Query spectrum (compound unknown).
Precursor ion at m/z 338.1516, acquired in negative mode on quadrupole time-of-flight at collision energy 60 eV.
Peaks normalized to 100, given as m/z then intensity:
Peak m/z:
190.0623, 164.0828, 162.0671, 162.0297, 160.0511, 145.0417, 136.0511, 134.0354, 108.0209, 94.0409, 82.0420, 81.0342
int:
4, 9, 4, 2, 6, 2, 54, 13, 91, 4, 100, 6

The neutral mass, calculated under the [M-H]- assumption, is 338.1516 + 1.0073 = 339.1589 Da.
Of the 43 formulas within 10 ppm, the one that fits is C19H21N3O3 (+1.7 ppm, RDBE 11).
Major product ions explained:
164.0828 C8H10N3O-, loss of C11H10O2
136.0511 C6H6N3O-, loss of C13H14O2
134.0354 C6H4N3O-, loss of C13H16O2
108.0209 C4H2N3O-, loss of C15H18O2
82.0420 C3H4N3-, loss of C16H16O3
Pretty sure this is O=C(O)C1CCC1C(=O)Nc1ccnn1C1CCCc2ccccc21 - formula checks out as C19H21N3O3.
